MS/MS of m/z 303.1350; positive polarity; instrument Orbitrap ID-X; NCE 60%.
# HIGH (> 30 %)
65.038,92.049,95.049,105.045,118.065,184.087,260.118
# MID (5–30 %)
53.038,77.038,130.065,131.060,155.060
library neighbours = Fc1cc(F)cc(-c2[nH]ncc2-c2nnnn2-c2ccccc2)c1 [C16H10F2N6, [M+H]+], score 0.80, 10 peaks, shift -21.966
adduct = [M+H]+
formula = C17H14N6
fragments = 155.060 C10H7N2+, 77.038 C6H5+
groups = benzene ring, pyrazole
smiles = Cc1c(-c2nnnn2-c2ccccc2)cnn1-c1ccccc1
